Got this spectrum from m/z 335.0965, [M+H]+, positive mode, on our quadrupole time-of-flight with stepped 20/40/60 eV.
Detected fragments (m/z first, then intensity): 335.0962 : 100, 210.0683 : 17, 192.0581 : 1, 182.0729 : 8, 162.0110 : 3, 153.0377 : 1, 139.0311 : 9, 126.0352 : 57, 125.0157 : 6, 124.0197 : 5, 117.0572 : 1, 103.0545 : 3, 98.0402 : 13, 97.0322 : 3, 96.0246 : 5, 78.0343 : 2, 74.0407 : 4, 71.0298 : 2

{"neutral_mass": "334.0884", "diagnostic_ions": "125.0157 = chlorobenzyl", "formula": "C17H16ClFN2O2", "name": "2-(2-chlorophenyl)-4-(5-fluoropyridine-3-carbonyl)-5-methylmorpholine", "smiles": "CC1COC(c2ccccc2Cl)CN1C(=O)c1cncc(F)c1"}
